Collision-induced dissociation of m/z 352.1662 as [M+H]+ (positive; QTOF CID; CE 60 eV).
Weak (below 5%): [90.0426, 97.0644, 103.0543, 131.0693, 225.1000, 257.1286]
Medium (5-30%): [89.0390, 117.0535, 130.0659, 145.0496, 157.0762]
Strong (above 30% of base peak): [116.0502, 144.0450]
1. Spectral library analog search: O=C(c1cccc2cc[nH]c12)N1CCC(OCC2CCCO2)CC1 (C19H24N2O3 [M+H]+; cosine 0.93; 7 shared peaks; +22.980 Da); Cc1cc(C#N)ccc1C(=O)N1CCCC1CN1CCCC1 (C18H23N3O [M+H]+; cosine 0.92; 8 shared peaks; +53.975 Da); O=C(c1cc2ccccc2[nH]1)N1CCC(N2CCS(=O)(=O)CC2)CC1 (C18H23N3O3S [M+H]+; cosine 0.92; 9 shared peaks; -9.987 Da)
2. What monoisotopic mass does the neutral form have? 351.1583
3. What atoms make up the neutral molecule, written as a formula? C20H21N3O3
4. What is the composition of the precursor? C20H22N3O3+
5. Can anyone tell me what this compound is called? 2-{3-[(2S,4R)-4-methoxy-2-[(pyridin-3-yloxy)methyl]pyrrolidine-1-carbonyl]phenyl}acetonitrile
6. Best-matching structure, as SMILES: COC1CC(COc2cccnc2)N(C(=O)c2cccc(CC#N)c2)C1
